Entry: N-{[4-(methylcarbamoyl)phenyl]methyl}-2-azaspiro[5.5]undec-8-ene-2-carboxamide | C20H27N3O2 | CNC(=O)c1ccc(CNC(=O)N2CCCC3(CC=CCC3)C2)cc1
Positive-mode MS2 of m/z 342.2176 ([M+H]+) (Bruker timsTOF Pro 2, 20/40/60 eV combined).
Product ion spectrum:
342.218:1.000 (C20H28N3O2+)
152.144:0.413 (C10H18N+)
120.082:0.295 (C8H10N+)
178.124:0.174 (C11H16NO+)
148.076:0.083 (C9H10NO+)
93.071:0.081 (C7H9+)
91.055:0.060 (C7H7+)
311.177:0.053 (C19H23N2O2+)
CCS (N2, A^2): 188.9
